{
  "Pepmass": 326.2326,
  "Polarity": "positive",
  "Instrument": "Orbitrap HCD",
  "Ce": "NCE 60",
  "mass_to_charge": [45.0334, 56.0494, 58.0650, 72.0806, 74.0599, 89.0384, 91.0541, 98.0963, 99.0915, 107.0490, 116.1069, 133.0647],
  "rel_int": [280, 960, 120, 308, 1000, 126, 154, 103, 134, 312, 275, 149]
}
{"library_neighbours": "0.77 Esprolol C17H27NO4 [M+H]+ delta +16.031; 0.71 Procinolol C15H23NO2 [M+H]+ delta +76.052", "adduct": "[M+H]+", "candidate_formulas": "C18H31NO4 (0.0 ppm), C11H31N7O2S (-2.1 ppm), C13H32ClN5O2 (+2.7 ppm), C12H32N5O3P (+3.2 ppm), C19H32FNS (+4.2 ppm); 9 CHNOPSFCl formulas within 5 ppm", "formula": "C18H31NO4", "fragments": "107.0490 C7H7O+, 74.0599 C3H8NO+, 72.0806 C4H10N+, 56.0494 C3H6N+, 45.0334 C2H5O+", "diagnostic_ions": "107.0490 = hydroxybenzyl, 91.0541 = benzyl/tropylium", "class": "Benzylethers", "name": "Bisoprolol", "smiles": "CC(C)NCC(O)COc1ccc(COCCOC(C)C)cc1"}
